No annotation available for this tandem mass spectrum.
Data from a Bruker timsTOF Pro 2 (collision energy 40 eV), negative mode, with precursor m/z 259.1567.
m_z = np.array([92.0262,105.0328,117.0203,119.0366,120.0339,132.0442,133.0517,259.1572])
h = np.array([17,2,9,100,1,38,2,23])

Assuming [M-H]-, subtracting the adduct gives 259.1567 + 1.0073 = 260.1640 Da for the neutral.
There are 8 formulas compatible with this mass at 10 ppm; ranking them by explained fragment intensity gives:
C14H20N4O +1.0 ppm, 100%
C13H24O5 +6.2 ppm, 88%
C12H25N2O2P -5.3 ppm, 71%
The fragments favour C14H20N4O (+1.0 ppm; RDBE 7).
Observed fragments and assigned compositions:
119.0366 C5H3N4-, loss of C9H16O
117.0203 C5HN4-, loss of C9H18O
92.0262 C4H2N3-, loss of C10H17NO
Suggested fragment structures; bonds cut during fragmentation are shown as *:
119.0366 *Nc1cnc(C#N)cn1
117.0203 *Nc1cnc(C#N)cn1
92.0262 *Nc1cnc(*)cn1
Conclusion: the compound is CC(C)(C)C1OCCC1CNc1cnc(C#N)cn1, formula C14H20N4O.
